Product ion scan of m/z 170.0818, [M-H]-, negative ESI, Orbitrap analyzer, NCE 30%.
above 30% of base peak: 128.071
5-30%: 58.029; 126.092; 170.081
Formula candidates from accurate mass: C8H13NO3 (-2.7 ppm). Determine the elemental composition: C8H13NO3. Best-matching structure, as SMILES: CC(=O)NC1(C(=O)O)CCCC1.
